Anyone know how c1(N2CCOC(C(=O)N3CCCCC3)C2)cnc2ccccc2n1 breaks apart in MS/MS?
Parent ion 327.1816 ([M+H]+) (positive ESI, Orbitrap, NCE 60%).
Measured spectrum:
68.0492 61; 86.0962 129; 131.0602 158; 145.0759 179; 147.0551 82; 158.0711 290; 170.0712 160; 172.0868 381; 186.0662 111; 186.1025 265; 196.0868 76; 214.0975 1000
